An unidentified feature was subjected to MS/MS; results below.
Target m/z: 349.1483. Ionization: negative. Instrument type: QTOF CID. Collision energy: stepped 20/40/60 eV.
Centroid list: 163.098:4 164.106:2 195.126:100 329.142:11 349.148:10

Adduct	[M-H]-
Neutral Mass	350.1554
Precursor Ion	C17H19F2N4O2-
Fragments	329.142 C17H18FN4O2-; 163.098 C8H11N4-
Neutral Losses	FH (hydrogen fluoride) to 329.142
Formula	C17H20F2N4O2
Rdbe	9
Groups	amide, methoxy, benzene ring, piperidine, aryl fluoride
Smiles	COCc1n[nH]c(C2CCCCN2C(=O)Cc2c(F)cccc2F)n1
